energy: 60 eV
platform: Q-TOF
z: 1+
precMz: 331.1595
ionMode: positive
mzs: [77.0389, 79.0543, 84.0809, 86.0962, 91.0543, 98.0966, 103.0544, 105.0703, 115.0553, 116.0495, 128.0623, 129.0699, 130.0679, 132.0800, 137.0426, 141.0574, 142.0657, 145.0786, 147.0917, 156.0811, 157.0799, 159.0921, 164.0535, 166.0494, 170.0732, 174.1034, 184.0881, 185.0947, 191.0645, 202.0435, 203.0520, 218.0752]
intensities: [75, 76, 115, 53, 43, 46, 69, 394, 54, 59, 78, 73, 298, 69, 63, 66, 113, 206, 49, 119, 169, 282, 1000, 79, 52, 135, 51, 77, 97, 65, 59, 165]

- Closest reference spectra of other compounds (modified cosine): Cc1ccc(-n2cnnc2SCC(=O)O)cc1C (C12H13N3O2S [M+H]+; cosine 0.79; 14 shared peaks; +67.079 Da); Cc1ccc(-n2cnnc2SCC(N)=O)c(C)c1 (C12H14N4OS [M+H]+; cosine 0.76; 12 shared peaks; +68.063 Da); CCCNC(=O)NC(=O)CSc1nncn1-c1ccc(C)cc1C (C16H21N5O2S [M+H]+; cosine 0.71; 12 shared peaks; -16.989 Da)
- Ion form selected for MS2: [M+H]+
- Enter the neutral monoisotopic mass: 330.1514
- Molecular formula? C17H22N4OS
- Which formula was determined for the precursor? C17H23N4OS+
- Label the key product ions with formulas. 218.0752 C11H12N3S+; 174.1034 C10H12N3+; 130.0679 C6H12NS+; 105.0703 C8H9+; 84.0809 C5H10N+
- Any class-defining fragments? 84.0809 = tetrahydropyridinium (piperidine type); 77.0389 = phenyl
- What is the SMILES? Cc1ccc(-n2cnnc2SCC(=O)N2CCCCC2)cc1C
